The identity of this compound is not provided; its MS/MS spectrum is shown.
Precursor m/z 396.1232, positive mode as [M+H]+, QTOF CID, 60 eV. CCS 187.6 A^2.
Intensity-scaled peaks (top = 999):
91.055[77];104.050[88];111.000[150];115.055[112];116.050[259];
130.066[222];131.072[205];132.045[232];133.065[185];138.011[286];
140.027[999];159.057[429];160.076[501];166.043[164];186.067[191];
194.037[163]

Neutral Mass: 395.1149
Precursor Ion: C20H19ClN5O2+
Fragments: 160.076 C10H10NO+; 140.027 C7H7ClN+; 138.011 C7H5ClN+; 132.045 C8H6NO+; 116.050 C8H6N+
Diagnostic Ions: 91.055 = benzyl/tropylium
Formula: C20H18ClN5O2
Rdbe: 14
Groups: amide; lactam; benzene ring; aryl chloride
Smiles: O=C(NC1CCN(c2cccc(Cl)c2)C1=O)c1ccccc1Cn1cncn1
Name: N-[1-(3-chlorophenyl)-2-oxopyrrolidin-3-yl]-2-[(1H-1,2,4-triazol-1-yl)methyl]benzamide
